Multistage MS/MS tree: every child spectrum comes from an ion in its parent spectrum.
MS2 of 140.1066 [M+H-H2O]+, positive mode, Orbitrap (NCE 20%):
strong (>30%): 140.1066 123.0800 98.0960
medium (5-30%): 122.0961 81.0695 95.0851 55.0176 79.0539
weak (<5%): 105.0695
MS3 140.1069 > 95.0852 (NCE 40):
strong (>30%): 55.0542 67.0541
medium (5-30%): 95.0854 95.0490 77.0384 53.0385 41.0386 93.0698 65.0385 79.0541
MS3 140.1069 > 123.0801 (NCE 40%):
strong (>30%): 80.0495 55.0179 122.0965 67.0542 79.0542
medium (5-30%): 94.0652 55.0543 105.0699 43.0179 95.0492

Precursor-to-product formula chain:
C8H14NO+ -(CH3NO)-> C7H11+
C8H14NO+ -(H3N)-> C8H11O+
1. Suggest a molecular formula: C8H15NO2
2. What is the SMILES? NCC1(CC(=O)O)CCCC1
3. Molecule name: Gababutin
